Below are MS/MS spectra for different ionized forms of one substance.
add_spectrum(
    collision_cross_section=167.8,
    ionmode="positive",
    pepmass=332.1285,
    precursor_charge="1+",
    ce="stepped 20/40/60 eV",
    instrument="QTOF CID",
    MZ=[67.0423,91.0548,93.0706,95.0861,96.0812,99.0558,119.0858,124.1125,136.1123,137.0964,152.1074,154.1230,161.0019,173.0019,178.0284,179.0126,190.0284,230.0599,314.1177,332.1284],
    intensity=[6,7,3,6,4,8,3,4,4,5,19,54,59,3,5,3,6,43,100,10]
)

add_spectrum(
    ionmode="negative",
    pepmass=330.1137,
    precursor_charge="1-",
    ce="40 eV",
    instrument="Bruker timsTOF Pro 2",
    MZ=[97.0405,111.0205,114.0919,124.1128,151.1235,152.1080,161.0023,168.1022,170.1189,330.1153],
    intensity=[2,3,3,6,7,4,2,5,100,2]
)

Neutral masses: 331.1212 from 332.1285 as [M+H]+, 331.1210 from 330.1137 as [M-H]-.
Question: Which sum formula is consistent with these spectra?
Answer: C13H21N3O5S
Question: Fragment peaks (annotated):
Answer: from the [M+H]+ precursor, 314.1177 C13H20N3O4S+, 230.0599 C8H12N3O3S+, 161.0019 C4H5N2O3S+, 154.1230 C9H16NO+, 152.1074 C9H14NO+
Question: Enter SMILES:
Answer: C1CCCC(CCCC(=O)O)N1S(=O)(=O)c1c(N)noc1C
